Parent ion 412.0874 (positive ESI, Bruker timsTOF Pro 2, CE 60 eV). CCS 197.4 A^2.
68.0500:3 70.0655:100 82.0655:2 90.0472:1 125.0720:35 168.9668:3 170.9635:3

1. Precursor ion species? [M+H]+
2. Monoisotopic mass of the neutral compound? 411.0794
3. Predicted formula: C17H22BrN3O4
4. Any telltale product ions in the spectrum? 70.0655 = pyrrolinium (proline/pyrrolidine immonium)
5. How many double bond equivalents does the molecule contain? 8
6. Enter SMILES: CCOC(=O)CNC(=O)C1CCCN1C(=O)NCc1cccc(Br)c1
7. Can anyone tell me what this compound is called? ethyl 2-{[(2S)-1-{[(3-bromophenyl)methyl]carbamoyl}pyrrolidin-2-yl]formamido}acetate
